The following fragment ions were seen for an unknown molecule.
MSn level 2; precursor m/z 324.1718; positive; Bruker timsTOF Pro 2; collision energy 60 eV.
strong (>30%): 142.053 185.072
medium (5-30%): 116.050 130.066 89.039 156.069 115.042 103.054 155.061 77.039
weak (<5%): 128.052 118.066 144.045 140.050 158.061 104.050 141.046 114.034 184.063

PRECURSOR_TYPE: [M+H]+. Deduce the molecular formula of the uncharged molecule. C19H21N3O2. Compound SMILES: Cc1cc(=O)c(C(=O)N2CC3C(C2)C3(C)C)nn1-c1ccccc1.
